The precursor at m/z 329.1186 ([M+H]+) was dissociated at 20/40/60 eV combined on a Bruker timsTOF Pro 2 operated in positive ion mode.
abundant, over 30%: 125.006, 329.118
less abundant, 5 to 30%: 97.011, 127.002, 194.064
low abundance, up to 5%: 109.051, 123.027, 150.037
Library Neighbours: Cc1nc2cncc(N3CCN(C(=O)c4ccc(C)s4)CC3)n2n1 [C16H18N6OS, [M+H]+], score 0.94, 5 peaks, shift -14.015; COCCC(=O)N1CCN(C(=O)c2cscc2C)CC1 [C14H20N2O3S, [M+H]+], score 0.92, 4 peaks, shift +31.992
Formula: C15H16N6OS
Precursor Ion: C15H17N6OS+
Smiles: Cc1ccsc1C(=O)N1CCN(c2cncc3ncnn23)CC1
